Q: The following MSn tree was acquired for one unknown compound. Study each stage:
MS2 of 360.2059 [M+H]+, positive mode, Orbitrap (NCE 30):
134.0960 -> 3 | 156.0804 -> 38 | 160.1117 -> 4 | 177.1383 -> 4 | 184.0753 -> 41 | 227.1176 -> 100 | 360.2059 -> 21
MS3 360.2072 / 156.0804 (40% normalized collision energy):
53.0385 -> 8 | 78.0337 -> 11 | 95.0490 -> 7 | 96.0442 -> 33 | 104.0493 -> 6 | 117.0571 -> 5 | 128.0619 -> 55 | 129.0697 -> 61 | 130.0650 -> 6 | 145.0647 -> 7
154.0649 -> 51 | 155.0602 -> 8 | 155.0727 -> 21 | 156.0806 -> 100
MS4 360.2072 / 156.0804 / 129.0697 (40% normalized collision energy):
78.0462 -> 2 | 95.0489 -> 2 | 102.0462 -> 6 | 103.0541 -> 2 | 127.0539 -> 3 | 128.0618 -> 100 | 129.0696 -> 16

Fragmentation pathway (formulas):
C23H26N3O+, minus C12H16N2O gives C11H10N+, minus CHN gives C10H9+
FORMULA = C23H25N3O
SMILES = O=C(Cc1cccn1-c1ccccc1)NCCN1CCc2ccccc2C1
NAME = 2-(1-PHENYL-1H-PYRROL-2-YL)-N-[2-(1,2,3,4-TETRAHYDROISOQUINOLIN-2-YL)ETHYL]ACETAMIDE
